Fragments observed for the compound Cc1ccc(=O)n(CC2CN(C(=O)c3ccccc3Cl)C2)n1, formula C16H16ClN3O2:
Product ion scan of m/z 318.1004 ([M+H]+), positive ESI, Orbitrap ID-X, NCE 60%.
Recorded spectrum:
strong (>30%): 138.9942
medium (5-30%): 69.0332 111.0549 123.0550 135.0914
weak (<5%): 95.0600 163.0865 181.0971
